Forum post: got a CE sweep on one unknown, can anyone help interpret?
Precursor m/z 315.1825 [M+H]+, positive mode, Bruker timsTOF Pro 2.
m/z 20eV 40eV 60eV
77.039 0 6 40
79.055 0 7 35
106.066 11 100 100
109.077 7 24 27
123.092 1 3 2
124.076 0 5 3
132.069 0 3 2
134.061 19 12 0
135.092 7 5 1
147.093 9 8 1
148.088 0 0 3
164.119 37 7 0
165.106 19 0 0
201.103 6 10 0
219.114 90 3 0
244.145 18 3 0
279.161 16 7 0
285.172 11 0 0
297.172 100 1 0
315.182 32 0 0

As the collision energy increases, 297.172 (C17H21N4O+) gives way to 106.066 (C7H8N+) as the dominant ion.
1. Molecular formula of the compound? C17H22N4O2
2. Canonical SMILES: C(=O)(NC1CCOC1c1cn(C)nc1C)c1cc(C)c(C)cn1
